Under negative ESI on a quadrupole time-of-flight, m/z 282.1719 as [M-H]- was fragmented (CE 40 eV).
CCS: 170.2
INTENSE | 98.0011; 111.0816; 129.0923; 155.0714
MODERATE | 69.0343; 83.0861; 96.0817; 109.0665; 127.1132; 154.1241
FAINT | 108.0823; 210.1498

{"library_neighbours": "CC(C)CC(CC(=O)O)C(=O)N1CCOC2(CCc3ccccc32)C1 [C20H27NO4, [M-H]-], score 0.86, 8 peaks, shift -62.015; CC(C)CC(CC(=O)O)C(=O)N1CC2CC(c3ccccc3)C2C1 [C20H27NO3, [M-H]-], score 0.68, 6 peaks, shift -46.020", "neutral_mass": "283.1784", "candidate_formulas": "C12H26FNO5 (-1.1 ppm), C15H25NO4 (+2.9 ppm), C13H27F2NOS (+3.7 ppm), C9H26N5O3P (+6.5 ppm), C15H26ClN3 (-8.3 ppm); 12 CHNOPSFCl formulas within 10 ppm", "formula": "C15H25NO4", "smiles": "CC(C)CC(CC(=O)O)C(=O)N1CCOCC2(CC2)C1", "name": "5-methyl-3-{5-oxa-8-azaspiro[2.6]nonane-8-carbonyl}hexanoic acid"}
